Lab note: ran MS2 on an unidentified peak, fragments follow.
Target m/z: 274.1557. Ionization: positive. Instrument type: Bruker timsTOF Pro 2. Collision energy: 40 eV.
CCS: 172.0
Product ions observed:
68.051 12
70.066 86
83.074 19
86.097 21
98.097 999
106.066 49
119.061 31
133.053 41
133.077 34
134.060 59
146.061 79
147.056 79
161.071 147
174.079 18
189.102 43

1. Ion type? [M+H]+
2. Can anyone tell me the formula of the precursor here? C15H20N3O2+
3. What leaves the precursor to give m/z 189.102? C4H7NO
4. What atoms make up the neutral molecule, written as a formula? C15H19N3O2
5. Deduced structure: C1CC1N(CC)CC(=O)Nc1ccc2c(c1)CC(=O)N2
